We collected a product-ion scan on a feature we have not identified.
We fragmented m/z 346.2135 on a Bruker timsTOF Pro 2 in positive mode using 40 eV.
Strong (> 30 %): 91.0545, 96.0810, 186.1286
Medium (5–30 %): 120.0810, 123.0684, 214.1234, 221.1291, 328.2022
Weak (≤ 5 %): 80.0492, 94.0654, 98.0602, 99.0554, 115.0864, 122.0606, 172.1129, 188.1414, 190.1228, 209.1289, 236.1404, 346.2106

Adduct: [M+H]+
Precursor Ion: C19H28N3O3+
Fragments: 186.1286 C13H16N+; 96.0810 C6H10N+; 91.0545 C7H7+
Diagnostic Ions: 91.0545 = benzyl/tropylium
Formula: C19H27N3O3
Rdbe: 8
Groups: amide; lactam; alcohol; tertiary amine; benzene ring; piperidine
Smiles: O=C1CCN(C(=O)CC2(O)CCCN(Cc3ccccc3)C2)CCN1
